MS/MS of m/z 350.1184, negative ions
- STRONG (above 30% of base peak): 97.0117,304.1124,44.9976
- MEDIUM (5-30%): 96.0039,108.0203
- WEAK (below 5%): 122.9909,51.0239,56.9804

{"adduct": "[M+HCOO]-", "candidate_formulas": "C13H13F2N7 (+0.5 ppm), C15H19N3O2S (+1.3 ppm), C12H20FN3O3S (-2.4 ppm); 21 CHNOPSFCl formulas within 5 ppm", "formula": "C15H19N3O2S", "fragments": "304.1124 C15H18N3O2S-, 97.0117 C5H5S-, 96.0039 C5H4S-", "smiles": "O=C(Cc1cccs1)Nc1cnn(CC2CCOCC2)c1", "instrument": "Orbitrap ID-X, MSn scans merged into one pseudo-MS2", "collision_energy": "merged NCE 15/20/40/60"}
